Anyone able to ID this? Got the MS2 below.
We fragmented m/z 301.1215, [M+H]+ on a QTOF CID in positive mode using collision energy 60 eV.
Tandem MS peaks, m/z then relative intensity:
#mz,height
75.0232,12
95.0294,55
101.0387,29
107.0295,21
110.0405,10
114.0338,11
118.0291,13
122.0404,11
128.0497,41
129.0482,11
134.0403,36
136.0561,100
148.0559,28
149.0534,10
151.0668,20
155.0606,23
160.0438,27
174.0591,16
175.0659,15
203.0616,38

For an [M+H]+ ion, the uncharged species has mass 301.1215 - 1.0073 = 300.1142 Da.
Within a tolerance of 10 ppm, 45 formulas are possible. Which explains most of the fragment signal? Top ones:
C11H14F2N6O2 -1.4 ppm, 88%
C14H13FN6O +2.5 ppm, 96%
C12H18FN4O2P -3.1 ppm, 88%
C9H16N8O2S +8.4 ppm, 86%
Chosen: C14H13FN6O. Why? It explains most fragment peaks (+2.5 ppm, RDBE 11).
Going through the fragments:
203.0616 C11H8FN2O+, loss of C3H6N4
175.0659 C10H8FN2+, loss of C4H6N4O
174.0591 C10H7FN2+, loss of C4H7N4O
160.0438 C9H5FN2+, loss of C5H9N4O
155.0606 C10H7N2+, loss of C4H7FN4O
95.0294 C6H4F+, loss of C8H10N6O
75.0232 C6H3+, loss of C8H11FN6O
Q: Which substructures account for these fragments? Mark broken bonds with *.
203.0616 *C(=O)c1cnn(-c2ccccc2F)c1C
175.0659 *c1cnn(-c2ccccc2F)c1C
174.0591 *c1cnn(-c2ccccc2F)c1C
160.0438 *c1cnn(-c2ccccc2F)c1*
The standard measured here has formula C14H13FN6O and structure Cc1c(C(=O)Nc2nncn2C)cnn1-c1ccccc1F.
